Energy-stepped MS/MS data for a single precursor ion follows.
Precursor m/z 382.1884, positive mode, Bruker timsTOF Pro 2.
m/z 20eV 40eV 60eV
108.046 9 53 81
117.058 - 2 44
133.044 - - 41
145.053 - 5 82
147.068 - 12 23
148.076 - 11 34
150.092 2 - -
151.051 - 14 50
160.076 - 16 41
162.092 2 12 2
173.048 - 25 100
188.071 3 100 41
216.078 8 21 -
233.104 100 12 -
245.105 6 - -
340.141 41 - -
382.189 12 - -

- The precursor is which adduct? [M+H]+
- For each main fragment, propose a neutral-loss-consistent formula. 340.141 C17H18N5O3+; 233.104 C11H13N4O2+; 216.078 C11H10N3O2+; 151.051 C7H7N2O2+; 148.076 C9H10NO+; 117.058 C8H7N+; 108.046 C6H6NO+
- Composition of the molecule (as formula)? C20H23N5O3
- What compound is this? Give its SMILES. COc1ccc(-n2nnc(C(=O)NCc3ccc(OC(C)C)nc3)c2C)cc1
